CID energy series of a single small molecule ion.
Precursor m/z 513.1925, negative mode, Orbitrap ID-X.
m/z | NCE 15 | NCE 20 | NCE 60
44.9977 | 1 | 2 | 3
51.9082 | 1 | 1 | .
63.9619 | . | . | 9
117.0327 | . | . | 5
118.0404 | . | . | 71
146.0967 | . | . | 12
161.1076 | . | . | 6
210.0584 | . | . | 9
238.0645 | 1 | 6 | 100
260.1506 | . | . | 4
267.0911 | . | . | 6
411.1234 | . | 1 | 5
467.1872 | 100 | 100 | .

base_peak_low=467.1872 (C23H27N6O3S-); base_peak_high=238.0645 (C10H12N3O2S-)
1. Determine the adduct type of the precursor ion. [M+HCOO]-
2. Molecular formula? C23H28N6O3S
3. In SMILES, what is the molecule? CCC(C)n1nnc2cc(S(=O)(=O)N(C)CC(=O)NCCc3c[nH]c4ccccc34)ccc21
